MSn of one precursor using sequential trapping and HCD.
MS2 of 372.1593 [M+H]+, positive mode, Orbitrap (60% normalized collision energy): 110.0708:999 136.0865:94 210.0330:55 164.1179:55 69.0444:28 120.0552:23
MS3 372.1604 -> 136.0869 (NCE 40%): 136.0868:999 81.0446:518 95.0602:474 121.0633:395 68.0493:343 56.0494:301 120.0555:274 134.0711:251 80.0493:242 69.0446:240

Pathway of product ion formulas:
C17H22N7OS+ -(C10H12N4OS)-> C7H10N3+
FORMULA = C17H21N7OS
SMILES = Cn1cc(-c2nc(C(=O)NC3CCN(c4nccn4C)CC3)cs2)cn1
